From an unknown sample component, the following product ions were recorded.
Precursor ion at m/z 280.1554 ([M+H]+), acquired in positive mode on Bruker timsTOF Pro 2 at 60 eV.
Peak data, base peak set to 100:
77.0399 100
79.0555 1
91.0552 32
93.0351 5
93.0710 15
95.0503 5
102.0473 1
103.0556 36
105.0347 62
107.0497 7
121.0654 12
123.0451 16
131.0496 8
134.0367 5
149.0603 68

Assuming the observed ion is [M+H]+, M is 280.1554 - 1.0073 = 279.1481 Da.
10 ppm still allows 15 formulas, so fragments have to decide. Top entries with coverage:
C15H21NO4 +3.8 ppm, 99%
C13H18FN5O -5.1 ppm, 94%
C15H22ClN3 -7.5 ppm, 75%
C8H18FN7O3 +9.3 ppm, 82%
Anyone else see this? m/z 123.0451 fits C7H7O2+ from C15H21NO4 but nothing from C13H18FN5O.
Top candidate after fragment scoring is C15H21NO4 at +3.8 ppm with RDBE 6.
Breaking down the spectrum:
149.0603 C9H9O2+, loss of C6H13NO2
123.0451 C7H7O2+, loss of C8H15NO2
105.0347 C7H5O+, loss of C8H17NO3
103.0556 C8H7+, loss of C7H15NO4
93.0710 C7H9+, loss of C8H13NO4
91.0552 C7H7+, loss of C8H15NO4; benzyl/tropylium
77.0399 C6H5+, loss of C9H17NO4; phenyl
For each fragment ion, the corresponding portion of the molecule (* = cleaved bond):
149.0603 *Cc1cccc2c1OCCO2
Output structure COC1CC(CO)N(Cc2cccc3c2OCCO3)C1, formula C15H21NO4.
